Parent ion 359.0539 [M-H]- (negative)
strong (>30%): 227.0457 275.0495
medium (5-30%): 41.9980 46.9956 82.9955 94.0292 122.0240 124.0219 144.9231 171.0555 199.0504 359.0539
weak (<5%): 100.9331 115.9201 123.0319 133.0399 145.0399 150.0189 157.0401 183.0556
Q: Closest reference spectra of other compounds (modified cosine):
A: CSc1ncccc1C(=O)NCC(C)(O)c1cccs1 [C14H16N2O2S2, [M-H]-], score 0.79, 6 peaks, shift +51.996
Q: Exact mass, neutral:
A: 360.0602
Q: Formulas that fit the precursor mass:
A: C10H22ClN4O2PS2 (+0.4 ppm), C17H8N6O4 (+1.3 ppm), C17H16N2O3S2 (+2.6 ppm), C12H18ClFO9 (-3.2 ppm), C12H23Cl2N2O2PS (+4.7 ppm); 71 CHNOPSFCl formulas within 5 ppm
Q: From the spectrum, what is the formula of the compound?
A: C17H16N2O3S2
Q: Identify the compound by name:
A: N-[2-(furan-3-yl)-2-hydroxy-2-(thiophen-2-yl)ethyl]-2-(methylsulfanyl)pyridine-3-carboxamide
Q: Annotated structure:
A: CSc1ncccc1C(=O)NCC(O)(c1ccoc1)c1cccs1
Q: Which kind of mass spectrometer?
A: Orbitrap ID-X
Q: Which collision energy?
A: merged NCE 15/20/60
